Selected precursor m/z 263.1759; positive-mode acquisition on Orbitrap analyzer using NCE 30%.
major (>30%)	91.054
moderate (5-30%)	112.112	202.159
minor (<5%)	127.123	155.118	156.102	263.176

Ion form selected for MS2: [M+H]+. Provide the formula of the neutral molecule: C15H22N2O2. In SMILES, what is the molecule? CC1(C)CC(N)CN(C(=O)OCc2ccccc2)C1.
